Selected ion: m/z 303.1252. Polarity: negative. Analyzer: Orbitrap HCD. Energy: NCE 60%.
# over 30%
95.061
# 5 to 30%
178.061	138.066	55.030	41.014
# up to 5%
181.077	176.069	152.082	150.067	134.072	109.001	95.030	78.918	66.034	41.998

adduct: [M-H]-
neutral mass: 304.1336
candidate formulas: C12H21ClF4N2 (-1.5 ppm), C12H23F3O3S (+1.6 ppm), C15H17FN4O2 (-3.5 ppm), C8H22FN4O5P (+4.2 ppm); 18 CHNOPSFCl formulas within 5 ppm
formula: C15H17FN4O2
fragments: 178.061 C8H8N3O2-, 138.066 C6H8N3O-, 95.061 C5H7N2-, 41.998 CNO-
rdbe: 9
smiles: c1cc(CNC(=O)Cn2c(N)nc(C)c(C)c2=O)ccc1F
